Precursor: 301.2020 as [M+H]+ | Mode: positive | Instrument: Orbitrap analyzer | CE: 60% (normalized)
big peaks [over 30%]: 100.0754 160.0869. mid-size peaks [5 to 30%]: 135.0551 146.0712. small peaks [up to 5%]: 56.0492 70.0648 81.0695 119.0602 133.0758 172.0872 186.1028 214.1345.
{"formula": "C17H24N4O", "smiles": "Cc1nc(N2CCCC(CN3CCOCC3)C2)ccc1C#N"}
